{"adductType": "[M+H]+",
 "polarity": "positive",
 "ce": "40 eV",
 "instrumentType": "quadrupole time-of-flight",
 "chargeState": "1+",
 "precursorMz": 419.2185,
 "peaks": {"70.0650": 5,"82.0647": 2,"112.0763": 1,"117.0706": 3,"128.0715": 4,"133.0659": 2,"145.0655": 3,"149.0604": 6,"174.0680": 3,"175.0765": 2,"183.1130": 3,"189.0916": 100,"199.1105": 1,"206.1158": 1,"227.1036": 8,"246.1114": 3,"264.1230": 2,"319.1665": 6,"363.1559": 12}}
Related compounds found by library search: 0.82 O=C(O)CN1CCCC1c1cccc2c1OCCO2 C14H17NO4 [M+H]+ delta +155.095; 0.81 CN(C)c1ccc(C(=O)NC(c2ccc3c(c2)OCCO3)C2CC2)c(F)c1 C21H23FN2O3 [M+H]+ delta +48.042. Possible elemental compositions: C22H30N2O6 (+2.0 ppm), C14H33Cl2FN8O (-6.3 ppm), C17H28F2N6O4 (-6.7 ppm), C20H35ClF4S (+6.7 ppm), C15H35N2O9P (+7.7 ppm); 113 CHNOPSFCl formulas within 10 ppm. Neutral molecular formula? C22H30N2O6. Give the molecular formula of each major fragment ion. 363.1559 C18H23N2O6+; 319.1665 C17H23N2O4+; 227.1036 C10H15N2O4+; 189.0916 C12H13O2+; 174.0680 C11H10O2+; 149.0604 C9H9O2+; 128.0715 C6H10NO2+; 70.0650 C4H8N+. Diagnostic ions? 70.0650 = pyrrolinium (proline/pyrrolidine immonium). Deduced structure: CC(C)(C)OC(=O)N1CC(OCC(=O)N2CCCC2c2cccc3c2OCCO3)C1.
